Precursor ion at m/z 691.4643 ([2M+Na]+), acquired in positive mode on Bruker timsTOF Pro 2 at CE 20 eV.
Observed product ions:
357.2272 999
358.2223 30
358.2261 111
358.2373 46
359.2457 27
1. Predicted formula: C18H30N4O2
2. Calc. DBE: 6
